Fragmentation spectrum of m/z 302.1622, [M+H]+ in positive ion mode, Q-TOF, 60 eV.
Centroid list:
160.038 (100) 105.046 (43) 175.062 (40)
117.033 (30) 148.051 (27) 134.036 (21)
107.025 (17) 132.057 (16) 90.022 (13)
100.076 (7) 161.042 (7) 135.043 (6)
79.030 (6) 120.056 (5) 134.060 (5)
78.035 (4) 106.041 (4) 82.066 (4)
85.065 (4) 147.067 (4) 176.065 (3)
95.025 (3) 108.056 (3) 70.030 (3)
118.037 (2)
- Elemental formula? C15H19N5O2
- Top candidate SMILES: Cc1cc2nccc(NC(=O)N3CCOCC4(CC4)C3)n2n1
